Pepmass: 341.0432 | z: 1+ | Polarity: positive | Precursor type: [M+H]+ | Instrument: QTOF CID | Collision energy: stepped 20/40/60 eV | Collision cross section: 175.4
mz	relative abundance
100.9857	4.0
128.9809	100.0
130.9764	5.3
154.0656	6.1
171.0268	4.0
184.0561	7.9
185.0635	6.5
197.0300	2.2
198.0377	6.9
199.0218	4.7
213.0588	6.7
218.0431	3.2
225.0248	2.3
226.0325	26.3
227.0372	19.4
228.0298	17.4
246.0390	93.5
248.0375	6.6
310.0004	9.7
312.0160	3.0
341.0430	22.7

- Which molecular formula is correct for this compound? C14H13FN2O3S2
- Losses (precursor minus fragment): CH5N (methylamine) to 310.0004
- SMILES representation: CNS(=O)(=O)c1ccc2c(c1)N(C(=O)c1sccc1F)CC2
- Which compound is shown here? 1-(3-fluorothiophene-2-carbonyl)-N-methyl-2,3-dihydro-1H-indole-6-sulfonamide
